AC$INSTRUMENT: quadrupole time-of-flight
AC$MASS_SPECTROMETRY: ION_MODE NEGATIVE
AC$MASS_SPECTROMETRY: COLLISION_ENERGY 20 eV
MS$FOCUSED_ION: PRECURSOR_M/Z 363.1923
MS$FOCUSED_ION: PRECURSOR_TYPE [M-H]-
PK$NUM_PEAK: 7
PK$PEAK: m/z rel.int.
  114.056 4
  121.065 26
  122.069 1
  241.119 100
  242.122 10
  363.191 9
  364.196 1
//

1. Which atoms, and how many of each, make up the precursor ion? C19H27N2O5-
2. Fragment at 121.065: C8H9O-
3. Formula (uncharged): C19H28N2O5
4. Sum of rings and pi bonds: 7
5. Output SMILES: Cc1ccc(OCCC(=O)N2CCOC(CN(C)CC(=O)O)C2)c(C)c1
6. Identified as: 2-[({4-[3-(2,4-dimethylphenoxy)propanoyl]morpholin-2-yl}methyl)(methyl)amino]acetic acid
